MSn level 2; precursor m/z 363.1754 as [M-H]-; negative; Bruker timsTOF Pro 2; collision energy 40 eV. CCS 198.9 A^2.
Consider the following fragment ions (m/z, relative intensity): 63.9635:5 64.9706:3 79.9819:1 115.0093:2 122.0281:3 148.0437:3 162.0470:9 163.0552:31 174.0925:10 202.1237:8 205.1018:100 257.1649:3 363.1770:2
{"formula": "C19H28N2O3S", "smiles": "O=C(CC1CCc2ccccc21)N1CCC(NS(=O)(=O)CCC)CC1", "name": "N-{1-[2-(2,3-dihydro-1H-inden-1-yl)acetyl]piperidin-4-yl}propane-1-sulfonamide"}
